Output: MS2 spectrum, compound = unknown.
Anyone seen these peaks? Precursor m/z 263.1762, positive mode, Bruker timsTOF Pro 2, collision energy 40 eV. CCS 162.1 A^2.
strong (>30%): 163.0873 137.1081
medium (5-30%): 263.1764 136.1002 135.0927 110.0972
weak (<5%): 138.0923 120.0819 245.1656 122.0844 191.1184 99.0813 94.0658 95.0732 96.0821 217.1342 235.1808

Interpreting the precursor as [M+H]+ gives M = 263.1762 - 1.0073, i.e. 262.1689 Da.
For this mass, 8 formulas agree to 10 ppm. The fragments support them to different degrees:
C8H22N8S +0.4 ppm, 43%
C12H23FN2O3 -1.3 ppm, 4%
C15H22N2O2 +3.0 ppm, 100%
C10H23ClN6 +6.3 ppm, 51%
C8H19FN8O +8.9 ppm, 95%
We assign C15H22N2O2, which fits the MS/MS peaks best (+3.0 ppm; RDBE = 6).
Annotated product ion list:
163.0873 C9H11N2O+, loss of C6H12O
137.1081 C8H13N2+, loss of C7H10O2
136.1002 C8H12N2+, loss of C7H11O2
135.0927 C8H11N2+, loss of C7H12O2
120.0819 C8H10N+, loss of C7H13NO2
110.0972 C7H12N+, loss of C8H11NO2
Formula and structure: C15H22N2O2; Cc1cc(C)c(NC(=O)C2CCCOC2C)c(C)n1
Other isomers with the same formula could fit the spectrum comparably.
